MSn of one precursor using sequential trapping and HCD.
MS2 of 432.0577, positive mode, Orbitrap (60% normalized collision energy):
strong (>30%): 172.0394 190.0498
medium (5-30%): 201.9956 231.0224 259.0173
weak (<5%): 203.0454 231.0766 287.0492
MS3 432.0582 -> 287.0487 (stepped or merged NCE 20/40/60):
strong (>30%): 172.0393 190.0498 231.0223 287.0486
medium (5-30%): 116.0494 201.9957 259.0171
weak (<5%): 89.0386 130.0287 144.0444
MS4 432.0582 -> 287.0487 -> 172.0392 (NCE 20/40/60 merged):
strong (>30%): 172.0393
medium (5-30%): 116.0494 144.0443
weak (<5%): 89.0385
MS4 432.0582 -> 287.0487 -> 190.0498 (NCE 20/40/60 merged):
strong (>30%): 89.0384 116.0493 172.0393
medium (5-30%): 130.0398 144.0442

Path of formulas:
C20H16ClFN3O3S+ -(C6H5ClFN)-> C14H11N2O3S+
PRECURSOR_TYPE:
[M+H]+
Proposed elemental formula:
C20H15ClFN3O3S
Top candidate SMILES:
CCn1c(SCC(=O)Nc2ccc(F)c(Cl)c2)nc2c(oc3ccccc32)c1=O
